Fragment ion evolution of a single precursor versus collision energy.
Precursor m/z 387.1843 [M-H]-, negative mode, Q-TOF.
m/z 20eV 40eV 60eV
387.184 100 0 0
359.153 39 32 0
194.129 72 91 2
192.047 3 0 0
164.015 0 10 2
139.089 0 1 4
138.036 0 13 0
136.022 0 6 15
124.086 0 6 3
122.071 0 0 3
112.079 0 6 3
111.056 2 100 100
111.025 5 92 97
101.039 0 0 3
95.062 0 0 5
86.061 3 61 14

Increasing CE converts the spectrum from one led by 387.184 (C20H24FN4O3-) to one led by 111.056 (C5H7N2O-).
- Major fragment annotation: 359.153 C18H20FN4O3-, 194.129 C10H16N3O-, 138.036 C7H5FNO-, 136.022 C7H3FNO-, 111.056 C5H7N2O-, 111.025 C6H4FO-, 86.061 C4H8NO-
- Based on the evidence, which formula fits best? C20H25FN4O3
- SMILES: CC(C)c1nc(C2CCN(C(=O)NC3CCOc4ccc(F)cc43)CC2)no1
